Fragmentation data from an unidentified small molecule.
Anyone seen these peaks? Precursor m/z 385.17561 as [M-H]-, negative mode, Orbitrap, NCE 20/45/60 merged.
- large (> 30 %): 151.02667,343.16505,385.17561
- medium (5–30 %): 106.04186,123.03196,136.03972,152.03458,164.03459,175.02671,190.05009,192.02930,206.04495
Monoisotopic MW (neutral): 386.1842. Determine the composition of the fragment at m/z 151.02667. C7H5NO3-. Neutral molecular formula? C21H26N2O5. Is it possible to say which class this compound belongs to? Benzoxazinones. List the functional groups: lactam, phenol, alcohol, methoxy, secondary amine, benzene ring. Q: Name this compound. Olodaterol. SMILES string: COc1ccc(CC(C)(C)NCC(O)c2cc(O)cc3c2OCC(=O)N3)cc1.
